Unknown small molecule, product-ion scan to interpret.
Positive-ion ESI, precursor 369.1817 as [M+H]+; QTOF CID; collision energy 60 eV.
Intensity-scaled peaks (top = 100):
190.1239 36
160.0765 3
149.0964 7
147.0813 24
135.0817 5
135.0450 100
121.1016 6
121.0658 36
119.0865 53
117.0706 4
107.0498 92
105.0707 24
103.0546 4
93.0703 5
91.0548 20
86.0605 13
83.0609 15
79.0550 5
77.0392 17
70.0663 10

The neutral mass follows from [M+H]+ as 369.1817 - 1.0073 = 368.1744 Da.
Note: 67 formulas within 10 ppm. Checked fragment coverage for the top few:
C14H24N8O2S +0.4 ppm, 100%
C18H25FN2O5 -0.9 ppm, 100%
C21H24N2O4 +2.2 ppm, 100%
C16H25ClN6O2 +4.5 ppm, 100%
Tied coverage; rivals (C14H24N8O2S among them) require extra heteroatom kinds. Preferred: C21H24N2O4, +2.2 ppm, RDBE 11.
Observed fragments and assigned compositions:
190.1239 C12H16NO+, loss of C9H9NO3
147.0813 C10H11O+, loss of C11H14N2O3
135.0450 C8H7O2+, loss of C13H18N2O2
121.0658 C8H9O+, loss of C13H16N2O3
119.0865 C9H11+, loss of C12H14N2O4
107.0498 C7H7O+, loss of C14H18N2O3
105.0707 C8H9+, loss of C13H16N2O4
91.0548 C7H7+, loss of C14H18N2O4; benzyl/tropylium
77.0392 C6H5+, loss of C15H20N2O4; phenyl
The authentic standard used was 4-{[2-(7-methyl-2,3,4,5-tetrahydro-1,4-benzoxazepin-4-yl)propanamido]methyl}benzoic acid, C21H24N2O4, SMILES c1cc(CNC(=O)C(C)N2CCOc3ccc(C)cc3C2)ccc1C(=O)O.
